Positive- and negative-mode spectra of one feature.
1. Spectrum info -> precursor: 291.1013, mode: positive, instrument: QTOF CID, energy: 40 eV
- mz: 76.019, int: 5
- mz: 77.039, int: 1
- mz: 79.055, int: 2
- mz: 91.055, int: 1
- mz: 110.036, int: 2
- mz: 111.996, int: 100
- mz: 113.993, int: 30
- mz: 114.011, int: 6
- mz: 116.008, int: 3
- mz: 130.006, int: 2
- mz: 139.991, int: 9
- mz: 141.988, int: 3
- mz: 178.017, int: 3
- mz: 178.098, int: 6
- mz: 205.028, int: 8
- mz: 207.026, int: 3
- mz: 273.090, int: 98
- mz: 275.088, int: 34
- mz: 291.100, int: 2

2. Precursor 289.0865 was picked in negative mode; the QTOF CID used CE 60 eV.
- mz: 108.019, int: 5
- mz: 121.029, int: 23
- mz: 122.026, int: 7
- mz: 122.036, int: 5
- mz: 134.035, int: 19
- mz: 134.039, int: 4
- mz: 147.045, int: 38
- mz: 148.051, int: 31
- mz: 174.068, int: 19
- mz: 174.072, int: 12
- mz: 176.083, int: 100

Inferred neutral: 290.0940 from 291.1013 as [M+H]+, 290.0938 from 289.0865 as [M-H]-
{"formula": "C14H15ClN4O", "fragments": "from the [M-H]- precursor, 176.083 C9H10N3O-, 148.051 C7H6N3O-, 134.035 C6H4N3O-, 122.036 C5H4N3O-, 108.019 C4H2N3O-", "smiles": "O=C(Nc1cc(C2CCCC2)[nH]n1)c1cc(Cl)ccn1"}
